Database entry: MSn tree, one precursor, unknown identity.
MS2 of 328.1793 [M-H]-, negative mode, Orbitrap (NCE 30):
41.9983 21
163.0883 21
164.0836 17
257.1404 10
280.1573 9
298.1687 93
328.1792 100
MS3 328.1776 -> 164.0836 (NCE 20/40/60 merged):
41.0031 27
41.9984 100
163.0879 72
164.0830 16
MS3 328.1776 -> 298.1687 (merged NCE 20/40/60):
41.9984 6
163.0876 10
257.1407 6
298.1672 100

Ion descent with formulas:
C17H22N5O2- -(C9H12N2O)-> C8H10N3O-
C17H22N5O2- -(CH2O)-> C16H20N5O-
Formula: C17H23N5O2
Smiles: Cc1c(C2OCCC2NC(=O)c2ccnc(N(C)C)c2)cnn1C
